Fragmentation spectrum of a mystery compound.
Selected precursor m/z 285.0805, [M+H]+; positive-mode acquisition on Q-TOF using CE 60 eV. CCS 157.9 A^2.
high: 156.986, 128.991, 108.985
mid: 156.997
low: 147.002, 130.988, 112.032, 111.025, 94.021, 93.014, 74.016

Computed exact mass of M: 284.0728. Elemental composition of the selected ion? C13H15ClFN2O2+. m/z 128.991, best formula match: C6H3ClF+. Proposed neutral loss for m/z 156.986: C6H12N2O. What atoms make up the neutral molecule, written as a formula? C13H14ClFN2O2. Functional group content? amide, benzene ring, pyrrolidine, aryl fluoride, aryl chloride. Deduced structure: CC1CN(C(=O)c2ccc(F)cc2Cl)CC1C(N)=O. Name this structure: (3S,4S)-1-(2-chloro-4-fluorobenzoyl)-4-methylpyrrolidine-3-carboxamide.
